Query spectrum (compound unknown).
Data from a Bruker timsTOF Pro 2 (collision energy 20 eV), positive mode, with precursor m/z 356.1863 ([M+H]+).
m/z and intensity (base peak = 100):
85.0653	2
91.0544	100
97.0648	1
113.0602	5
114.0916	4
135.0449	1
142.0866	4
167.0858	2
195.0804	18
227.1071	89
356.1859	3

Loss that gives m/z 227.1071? C6H11NO2
Diagnostic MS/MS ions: 91.0544 = benzyl/tropylium
So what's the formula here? C21H25NO4
What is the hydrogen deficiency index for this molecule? 10
Connectivity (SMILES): COc1cc(CNC(=O)C2CCOCC2)ccc1OCc1ccccc1
